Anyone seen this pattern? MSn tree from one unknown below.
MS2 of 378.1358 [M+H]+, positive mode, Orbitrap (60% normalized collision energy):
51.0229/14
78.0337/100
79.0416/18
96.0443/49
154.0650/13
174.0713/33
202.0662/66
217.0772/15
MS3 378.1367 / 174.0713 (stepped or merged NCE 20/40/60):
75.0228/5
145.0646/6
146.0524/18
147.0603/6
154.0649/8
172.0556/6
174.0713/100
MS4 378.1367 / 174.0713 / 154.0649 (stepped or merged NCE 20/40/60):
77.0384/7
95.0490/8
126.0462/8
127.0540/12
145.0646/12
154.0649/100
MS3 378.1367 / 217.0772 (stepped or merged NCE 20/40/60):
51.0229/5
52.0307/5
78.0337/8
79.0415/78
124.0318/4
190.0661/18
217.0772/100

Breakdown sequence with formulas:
C20H17FN5O2+, minus C9H8N4O2 gives C11H9FN+, minus FH gives C11H8N+
C20H17FN5O2+, minus C8H7N3O gives C12H10FN2O+
{"formula": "C20H16FN5O2", "smiles": "O=C(Cn1nnc2ccccc21)NCc1ccc(Oc2cccnc2)c(F)c1"}
